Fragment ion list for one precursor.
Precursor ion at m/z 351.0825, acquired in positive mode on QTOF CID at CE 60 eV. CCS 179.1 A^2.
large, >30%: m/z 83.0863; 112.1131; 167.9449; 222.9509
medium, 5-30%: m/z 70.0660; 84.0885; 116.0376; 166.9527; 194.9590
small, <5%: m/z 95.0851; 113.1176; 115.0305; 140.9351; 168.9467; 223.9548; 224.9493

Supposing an [M+H]+ ion, M works out to 351.0825 - 1.0073 = 350.0752 Da.
Allowing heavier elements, C15H19BrN4O fits at +2.9 ppm (RDBE 8).
Fragment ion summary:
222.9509 C8H4BrN2O+, loss of C7H16N2
116.0376 C7H4N2+, loss of C8H16BrN2O
112.1131 C7H14N+, loss of C8H6BrN3O
83.0863 C6H11+, loss of C9H9BrN4O
70.0660 C4H8N+, loss of C11H12BrN3O
Structural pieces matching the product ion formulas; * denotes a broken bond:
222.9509 *C(=O)c1n[nH]c2ccc(Br)cc12
116.0376 *c1ccc2[nH]nc(*)c2c1
112.1131 *C1CCNCC1(C)C
70.0660 *NCC(*)(C)C
The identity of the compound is CC1(C)CNCCC1NC(=O)c1n[nH]c2ccc(Br)cc12, formula C15H19BrN4O.
Why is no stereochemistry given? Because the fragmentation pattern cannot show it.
